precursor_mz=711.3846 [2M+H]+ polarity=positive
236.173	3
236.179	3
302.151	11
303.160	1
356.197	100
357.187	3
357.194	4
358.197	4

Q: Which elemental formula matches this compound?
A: C20H25N3O3
Q: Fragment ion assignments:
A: 356.197 C20H26N3O3+; 302.151 C16H20N3O3+
Q: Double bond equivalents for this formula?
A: 10
Q: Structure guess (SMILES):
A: O=C(NC1CC(Cn2ccnc2)CC1O)c1ccccc1OCC1CC1
Q: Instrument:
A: Bruker timsTOF Pro 2
Q: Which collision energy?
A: 40 eV
Q: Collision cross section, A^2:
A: 258.4
